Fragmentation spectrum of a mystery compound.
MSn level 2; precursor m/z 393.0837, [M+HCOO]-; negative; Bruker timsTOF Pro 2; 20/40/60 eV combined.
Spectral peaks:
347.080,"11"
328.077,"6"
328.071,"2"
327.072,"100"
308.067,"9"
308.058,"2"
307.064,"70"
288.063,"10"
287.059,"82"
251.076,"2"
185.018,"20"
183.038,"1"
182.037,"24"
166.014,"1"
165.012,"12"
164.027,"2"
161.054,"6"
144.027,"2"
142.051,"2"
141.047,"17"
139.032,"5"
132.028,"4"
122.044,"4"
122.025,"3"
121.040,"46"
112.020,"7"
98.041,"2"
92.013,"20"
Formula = C15H16ClF3N2O2
Groups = amide, benzene ring, pyrrolidine, trifluoromethyl, aryl chloride
Smiles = Cc1cccc(CC(=O)N2CC(C(N)=O)C(C(F)(F)F)C2)c1Cl
